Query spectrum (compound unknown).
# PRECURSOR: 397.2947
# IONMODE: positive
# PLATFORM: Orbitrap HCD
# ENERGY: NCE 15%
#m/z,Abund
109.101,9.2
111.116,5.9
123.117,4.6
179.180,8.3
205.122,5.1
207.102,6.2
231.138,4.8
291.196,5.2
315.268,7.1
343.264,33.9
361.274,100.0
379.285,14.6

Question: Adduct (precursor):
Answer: [M+H]+
Question: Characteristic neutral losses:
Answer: H2O (water) to 379.285, H4O2 (two waters) to 361.274
Question: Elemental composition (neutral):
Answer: C23H40O5
Question: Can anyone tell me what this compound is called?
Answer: Radiclonic acid
Question: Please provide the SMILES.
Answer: CCC(C)CC(C)CC(CO)CC(C)C=C(C)C=C(CC(C)C(=O)O)C(=O)O
